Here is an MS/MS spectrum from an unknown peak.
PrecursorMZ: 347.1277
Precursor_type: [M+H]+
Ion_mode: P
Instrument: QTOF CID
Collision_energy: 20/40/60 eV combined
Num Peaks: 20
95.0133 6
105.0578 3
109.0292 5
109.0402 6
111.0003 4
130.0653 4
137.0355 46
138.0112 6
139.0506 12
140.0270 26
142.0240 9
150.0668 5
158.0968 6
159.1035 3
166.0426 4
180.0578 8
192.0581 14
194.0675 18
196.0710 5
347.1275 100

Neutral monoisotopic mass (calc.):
346.1197
Parent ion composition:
C17H20ClN4O2+
Fragment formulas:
192.0581 C11H11ClN+, 180.0578 C10H11ClN+, 140.0270 C7H7ClN+, 139.0506 C6H7N2O2+, 138.0112 C7H5ClN+
m/z 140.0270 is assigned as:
C7H7ClN+
Candidate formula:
C17H19ClN4O2
Structural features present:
amide; aniline nitrogen; benzene ring; pyrrolidine; aryl chloride
SMILES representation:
O=c1ccc(C(=O)NCC2CCN(c3ccc(Cl)cc3)C2)nn1C
